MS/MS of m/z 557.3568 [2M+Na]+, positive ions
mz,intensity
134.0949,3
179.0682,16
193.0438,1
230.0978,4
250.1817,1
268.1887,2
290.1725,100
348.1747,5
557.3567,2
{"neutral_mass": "267.1834", "formula": "C15H25NO3", "smiles": "CCC(CC)(CC(=O)N1CCC2CCCC21)C(=O)O", "instrument": "Bruker timsTOF Pro 2", "collision_energy": "stepped 20/40/60 eV", "ccs": "290.6"}
